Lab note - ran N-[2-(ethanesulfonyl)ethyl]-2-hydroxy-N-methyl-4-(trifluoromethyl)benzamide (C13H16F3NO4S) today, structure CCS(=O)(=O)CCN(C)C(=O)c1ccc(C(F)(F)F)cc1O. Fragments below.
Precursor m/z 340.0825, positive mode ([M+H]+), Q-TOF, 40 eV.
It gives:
189.016 100
152.075 65 C5H14NO2S+
161.021 16 C7H4F3O+
109.032 14 C3H9O2S+
81.000 4 CH5O2S+
154.072 4
124.043 4 C3H10NO2S+
246.075 4 C11H11F3NO2+
121.032 2 C4H9O2S+
Collision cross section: 169.9
